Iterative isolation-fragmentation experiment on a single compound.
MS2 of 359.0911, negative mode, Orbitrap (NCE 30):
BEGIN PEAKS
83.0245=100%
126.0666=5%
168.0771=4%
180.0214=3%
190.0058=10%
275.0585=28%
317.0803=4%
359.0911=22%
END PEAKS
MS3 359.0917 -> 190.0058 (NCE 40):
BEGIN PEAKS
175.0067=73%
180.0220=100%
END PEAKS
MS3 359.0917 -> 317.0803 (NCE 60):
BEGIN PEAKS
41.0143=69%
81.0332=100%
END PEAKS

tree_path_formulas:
C17H16ClN4O3- -(C7H11N3O2)-> C10H5ClNO-
C17H16ClN4O3- -(C2H2O)-> C15H14ClN4O2-
- Adduct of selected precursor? [M-H]-
- Provide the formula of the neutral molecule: C17H17ClN4O3
- Elucidated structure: Cc1nc(C2CN(C(=O)Cc3c[nH]c4ccc(Cl)cc34)CCO2)no1
